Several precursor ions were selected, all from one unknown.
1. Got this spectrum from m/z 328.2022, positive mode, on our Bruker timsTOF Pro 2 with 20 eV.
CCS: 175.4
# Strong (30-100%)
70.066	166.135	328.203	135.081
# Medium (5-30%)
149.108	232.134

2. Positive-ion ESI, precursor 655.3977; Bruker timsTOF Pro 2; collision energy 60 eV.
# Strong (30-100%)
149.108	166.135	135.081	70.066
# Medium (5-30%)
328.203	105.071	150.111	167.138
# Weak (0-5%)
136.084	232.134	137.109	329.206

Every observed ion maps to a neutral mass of 327.1949 from 328.2022 as [M+H]+, 327.1952 from 655.3977 as [2M+H]+.
{"formula": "C19H25N3O2", "fragments": "from the [M+H]+ precursor, 232.134 C14H18NO2+, 166.135 C9H16N3+, 149.108 C9H13N2+, 135.081 C9H11O+, 70.066 C4H8N+", "smiles": "COc1ccc(C)cc1CC(=O)N1CCCC1c1c(C)n[nH]c1C"}
